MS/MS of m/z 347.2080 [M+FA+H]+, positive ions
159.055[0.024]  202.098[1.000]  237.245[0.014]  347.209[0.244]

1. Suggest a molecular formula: C17H24N4O
2. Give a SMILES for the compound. CC(CC)N1CCN(C(=O)c2ccc3c(c2)ncn3C)CC1
3. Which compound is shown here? 5-[4-(butan-2-yl)piperazine-1-carbonyl]-1-methyl-1H-1,3-benzodiazole
4. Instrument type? Bruker timsTOF Pro 2
5. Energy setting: 20 eV
6. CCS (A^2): 188.0
